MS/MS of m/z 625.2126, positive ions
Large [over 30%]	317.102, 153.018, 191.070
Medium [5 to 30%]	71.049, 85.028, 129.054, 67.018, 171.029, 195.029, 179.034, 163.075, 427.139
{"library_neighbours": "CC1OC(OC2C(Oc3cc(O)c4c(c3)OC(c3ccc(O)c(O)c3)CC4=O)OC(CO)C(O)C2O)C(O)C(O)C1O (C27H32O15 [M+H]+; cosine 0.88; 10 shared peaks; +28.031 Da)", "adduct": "[M+H]+", "candidate_formulas": "C29H36O15 (-0.2 ppm), C19H40ClF3N4O11S (-0.3 ppm), C22H35F6N6O4PS (-4.7 ppm); 460 CHNOPSFCl formulas within 5 ppm", "formula": "C29H36O15", "name": "Methyl hesperidin", "smiles": "COc1ccc(C2CC(=O)c3c(O)cc(OC4OC(COC5OC(C)C(O)C(O)C5O)C(O)C(O)C4O)cc3O2)cc1OC", "instrument": "Orbitrap ID-X, MSn scans merged into one pseudo-MS2", "collision_energy": "merged NCE 15/20/40/60"}
